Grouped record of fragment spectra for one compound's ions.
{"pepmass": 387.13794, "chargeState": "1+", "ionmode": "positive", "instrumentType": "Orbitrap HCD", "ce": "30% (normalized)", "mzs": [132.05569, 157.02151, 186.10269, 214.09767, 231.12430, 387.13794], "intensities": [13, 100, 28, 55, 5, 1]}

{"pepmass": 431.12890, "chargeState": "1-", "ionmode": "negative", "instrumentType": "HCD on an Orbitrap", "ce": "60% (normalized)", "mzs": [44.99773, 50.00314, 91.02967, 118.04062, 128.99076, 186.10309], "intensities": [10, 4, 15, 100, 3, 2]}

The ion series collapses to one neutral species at 386.1307 from 387.13794 as [M+H]+, 386.1307 from 431.12890 as [M+HCOO]-.
- Predicted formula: C20H20ClFN4O
- For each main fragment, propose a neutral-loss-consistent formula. from the [M+H]+ precursor, 231.12430 C12H15N4O+, 214.09767 C12H12N3O+, 186.10269 C11H12N3+, 157.02151 C8H7ClF+, 132.05569 C7H6N3+
- SMILES: CC(NC(=O)C1CCN(c2ccc(C#N)cn2)CC1)c1ccc(Cl)c(F)c1
